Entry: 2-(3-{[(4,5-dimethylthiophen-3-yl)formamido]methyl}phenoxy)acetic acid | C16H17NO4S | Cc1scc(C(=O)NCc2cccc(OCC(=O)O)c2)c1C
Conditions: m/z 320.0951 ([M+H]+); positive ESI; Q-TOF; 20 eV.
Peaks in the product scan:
major: m/z 139.0218 [C7H7OS+]	165.0554 [C9H9O3+]	320.0957 [C16H18NO4S+]
moderate: m/z 113.0423 [C6H9S+]	262.0891 [C14H16NO2S+]	274.0902 [C15H16NO2S+]
minor: m/z 107.0493 [C7H7O+]	245.0637 [C14H13O2S+]
